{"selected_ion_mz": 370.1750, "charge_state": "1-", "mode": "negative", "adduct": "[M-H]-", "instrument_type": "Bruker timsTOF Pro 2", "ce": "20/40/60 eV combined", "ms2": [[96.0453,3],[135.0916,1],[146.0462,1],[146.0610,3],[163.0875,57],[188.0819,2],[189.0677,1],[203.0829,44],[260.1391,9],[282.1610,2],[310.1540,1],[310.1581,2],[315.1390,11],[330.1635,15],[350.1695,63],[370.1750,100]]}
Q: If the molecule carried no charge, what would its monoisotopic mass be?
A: 371.1821
Q: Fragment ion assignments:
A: 350.1695 C18H22F2N3O2-, 203.0829 C11H11N2O2-, 163.0875 C9H11N2O-
Q: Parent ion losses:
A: FH (hydrogen fluoride) to 350.1695
Q: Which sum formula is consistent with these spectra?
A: C18H24F3N3O2
Q: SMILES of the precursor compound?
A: CN(C)C(=O)c1cccc(NC(=O)CN2CCC(C(F)(F)F)C2(C)C)c1
